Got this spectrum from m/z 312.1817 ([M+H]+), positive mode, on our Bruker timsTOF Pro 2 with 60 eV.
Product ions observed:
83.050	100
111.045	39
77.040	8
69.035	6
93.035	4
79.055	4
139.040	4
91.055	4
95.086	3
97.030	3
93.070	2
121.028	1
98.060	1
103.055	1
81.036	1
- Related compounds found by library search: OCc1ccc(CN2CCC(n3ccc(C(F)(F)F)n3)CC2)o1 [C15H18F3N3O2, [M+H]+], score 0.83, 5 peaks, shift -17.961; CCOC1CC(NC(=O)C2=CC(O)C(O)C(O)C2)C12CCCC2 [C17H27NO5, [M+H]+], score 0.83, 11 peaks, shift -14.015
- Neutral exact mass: 311.1733
- What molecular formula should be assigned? C16H25NO5
- Seeing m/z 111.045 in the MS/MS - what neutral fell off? C10H19NO3
- Can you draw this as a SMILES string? C1CC1C1OCCC1(C)CNC(=O)C1=CC(O)C(O)C(O)C1
